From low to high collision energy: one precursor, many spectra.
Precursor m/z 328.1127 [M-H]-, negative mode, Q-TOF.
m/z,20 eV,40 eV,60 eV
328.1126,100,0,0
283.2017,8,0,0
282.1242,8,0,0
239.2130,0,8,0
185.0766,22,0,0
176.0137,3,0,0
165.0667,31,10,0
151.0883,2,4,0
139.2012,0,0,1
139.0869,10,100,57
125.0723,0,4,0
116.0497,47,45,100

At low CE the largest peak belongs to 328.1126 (C17H18N3O2S-); by high CE, 116.0497 (C8H6N-) is largest.
{"fragments": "185.0766 C8H13N2OS-, 165.0667 C8H9N2O2-, 139.0869 C7H11N2O-, 116.0497 C8H6N-", "formula": "C17H19N3O2S", "smiles": "O=C(NCC1CC1)C1CSCN1C(=O)c1c[nH]c2ccccc12", "name": "N-(cyclopropylmethyl)-3-(1H-indole-3-carbonyl)-1,3-thiazolidine-4-carboxamide"}
